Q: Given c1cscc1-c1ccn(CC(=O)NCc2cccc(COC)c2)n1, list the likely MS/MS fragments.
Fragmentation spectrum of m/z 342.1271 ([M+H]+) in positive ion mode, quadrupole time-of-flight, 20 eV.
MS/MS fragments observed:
105.070/0.06 C8H9+
135.081/0.07 C9H11O+
253.080/0.15
265.080/0.18
292.091/0.07 C17H14N3S+
293.087/0.03
310.101/1.00 C17H16N3OS+
312.100/0.07
342.127/0.07 C18H20N3O2S+
